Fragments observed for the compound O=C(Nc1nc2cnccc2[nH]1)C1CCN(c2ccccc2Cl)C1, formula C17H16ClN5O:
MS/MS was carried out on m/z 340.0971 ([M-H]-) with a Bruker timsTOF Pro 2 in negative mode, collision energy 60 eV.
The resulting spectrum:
strong (>30%): 133.052 [C6H5N4-]
medium (5-30%): 159.031 [C7H3N4O-] 132.045 126.012 [C6H5ClN-] 90.035 [C6H4N-]
